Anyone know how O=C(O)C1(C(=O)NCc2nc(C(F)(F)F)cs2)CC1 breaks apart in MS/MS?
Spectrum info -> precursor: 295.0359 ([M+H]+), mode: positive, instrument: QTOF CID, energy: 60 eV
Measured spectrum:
68.995	3	CF3+
95.013	9	C5H3O2+
96.006	21
106.977	3
113.023	2	C5H5O3+
122.022	41
125.974	7
133.988	9
153.994	3
165.994	100
167.989	6
